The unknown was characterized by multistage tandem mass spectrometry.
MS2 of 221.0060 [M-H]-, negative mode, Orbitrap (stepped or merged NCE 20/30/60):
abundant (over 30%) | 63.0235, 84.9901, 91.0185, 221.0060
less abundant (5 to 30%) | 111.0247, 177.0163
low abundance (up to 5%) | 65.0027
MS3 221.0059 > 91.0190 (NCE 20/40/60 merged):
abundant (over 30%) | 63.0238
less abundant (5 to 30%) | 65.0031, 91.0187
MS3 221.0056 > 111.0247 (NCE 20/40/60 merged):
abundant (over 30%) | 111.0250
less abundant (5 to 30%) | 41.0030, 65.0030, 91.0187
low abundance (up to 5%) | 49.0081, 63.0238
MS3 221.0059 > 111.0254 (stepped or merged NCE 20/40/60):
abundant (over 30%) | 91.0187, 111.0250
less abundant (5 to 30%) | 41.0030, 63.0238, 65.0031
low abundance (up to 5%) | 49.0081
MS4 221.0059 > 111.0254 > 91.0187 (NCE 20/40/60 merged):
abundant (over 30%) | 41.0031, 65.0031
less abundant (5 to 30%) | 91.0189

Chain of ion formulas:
C8H4F3O4- -(C2HF3O3)-> C6H3O-
Q: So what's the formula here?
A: C8H5F3O4
Q: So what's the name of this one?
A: 3-hydroxy-5-(trifluoromethoxy)benzoic acid
Q: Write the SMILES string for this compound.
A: O=C(O)c1cc(O)cc(OC(F)(F)F)c1
